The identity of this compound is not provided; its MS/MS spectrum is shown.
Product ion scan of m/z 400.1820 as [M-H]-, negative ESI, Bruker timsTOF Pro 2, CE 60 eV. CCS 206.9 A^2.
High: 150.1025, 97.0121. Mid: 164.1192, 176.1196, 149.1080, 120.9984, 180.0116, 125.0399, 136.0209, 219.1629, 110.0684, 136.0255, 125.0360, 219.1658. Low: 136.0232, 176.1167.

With [M-H]- as the ion type, we get M = 400.1820 + 1.0073 = 401.1893.
Only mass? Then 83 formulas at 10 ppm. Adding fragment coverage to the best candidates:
C17H28FN5O3S -1.0 ppm, 100%
C11H29FN9O2PS +1.5 ppm, 95%
C20H27N5O2S +1.8 ppm, 100%
C15H28ClN9S +4.0 ppm, 94%
C17H25F2N5O4 +4.5 ppm, 100%
C20H27N5O2S and C17H25F2N5O4 tie on the fragments. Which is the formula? C20H27N5O2S (+1.8 ppm, RDBE 10).
Going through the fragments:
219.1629 C12H19N4-, loss of C8H7NO2S
180.0116 C8H6NO2S-, loss of C12H20N4
176.1196 C10H14N3-, loss of C10H12N2O2S
164.1192 C9H14N3-, loss of C11H12N2O2S
150.1025 C8H12N3-, loss of C12H14N2O2S
149.1080 C9H13N2-, loss of C11H13N3O2S
125.0360 C5H5N2O2-, loss of C15H21N3S
120.9984 C6H3NS-, loss of C14H23N4O2
97.0121 C5H5S-, loss of C15H21N5O2
Substructures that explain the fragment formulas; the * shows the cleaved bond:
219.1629 *N1CCN(c2cc(C)nc(C(C)C)n2)CC1
180.0116 *C(=O)CNC(=O)c1ccc(C)s1
150.1025 *N(*)c1cc(C)nc(C(C)C)n1
97.0121 *c1ccc(C)s1
Taken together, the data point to Cc1cc(N2CCN(C(=O)CNC(=O)c3ccc(C)s3)CC2)nc(C(C)C)n1 (C20H27N5O2S).
